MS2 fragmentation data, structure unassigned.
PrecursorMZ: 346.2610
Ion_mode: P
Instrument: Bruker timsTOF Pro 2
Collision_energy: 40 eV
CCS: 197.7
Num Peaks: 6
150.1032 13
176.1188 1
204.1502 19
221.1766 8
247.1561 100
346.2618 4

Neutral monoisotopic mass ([M+H]+): 346.2610 - 1.0073 = 345.2537 Da
With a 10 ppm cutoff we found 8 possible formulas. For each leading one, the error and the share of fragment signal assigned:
C16H32FN5O2 -0.8 ppm, 94%
C17H36N3O2P -2.3 ppm, 77%
C19H31N5O +2.5 ppm, 100%
C18H35NO5 +6.4 ppm, 77%
The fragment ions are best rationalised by C19H31N5O (delta +2.5 ppm, RDBE 7).
Consistent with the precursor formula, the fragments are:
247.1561 C13H19N4O+, loss of C6H13N
221.1766 C12H21N4+, loss of C7H11NO
204.1502 C12H18N3+, loss of C7H14N2O
150.1032 C8H12N3+, loss of C11H20N2O
Substructures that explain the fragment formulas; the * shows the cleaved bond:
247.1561 *C(=O)NC1CCN(c2ccnc(C(C)C)n2)CC1
221.1766 *NC1CCN(c2ccnc(C(C)C)n2)CC1
204.1502 *C1CCN(c2ccnc(C(C)C)n2)CC1
The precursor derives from 1-cyclohexyl-3-{1-[2-(propan-2-yl)pyrimidin-4-yl]piperidin-4-yl}urea (C19H31N5O), SMILES CC(C)c1nccc(N2CCC(NC(=O)NC3CCCCC3)CC2)n1.
